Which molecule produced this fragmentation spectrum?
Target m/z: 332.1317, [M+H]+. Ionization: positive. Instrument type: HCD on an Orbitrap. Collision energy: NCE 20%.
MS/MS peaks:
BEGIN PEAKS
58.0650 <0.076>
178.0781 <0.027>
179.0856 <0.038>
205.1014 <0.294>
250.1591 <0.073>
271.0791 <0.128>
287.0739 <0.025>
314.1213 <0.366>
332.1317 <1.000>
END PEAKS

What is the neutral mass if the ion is [M+H]+? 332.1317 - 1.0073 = 331.1244 Da.
How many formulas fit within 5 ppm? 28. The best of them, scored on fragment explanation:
C16H15F2N5O -0.1 ppm, 93%
C10H23ClFN5O2S -0.2 ppm, 65%
C9H23FN5O3PS +0.3 ppm, 100%
C18H21NO3S +0.6 ppm, 100%
C8H19F2N7O3S +1.8 ppm, 97%
Result: C18H21NO3S (+0.6 ppm, RDBE 9). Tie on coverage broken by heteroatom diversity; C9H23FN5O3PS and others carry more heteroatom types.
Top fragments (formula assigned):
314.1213 C18H20NO2S+, loss of water (H2O)
271.0791 C16H15O2S+, loss of C2H7NO
250.1591 C18H20N+, loss of H2O3S
205.1014 C16H13+, loss of C2H9NO3S
179.0856 C14H11+, loss of C4H11NO3S
58.0650 C3H8N+, loss of C15H14O3S; dimethyliminium
Identified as 6-[2-(dimethylamino)ethyl]-6,11-dihydrodibenzo[b,e]thiepin-11-ol 5,5-dioxide (C18H21NO3S); SMILES: CN(C)CCC1c2ccccc2C(O)c2ccccc2S1(=O)=O
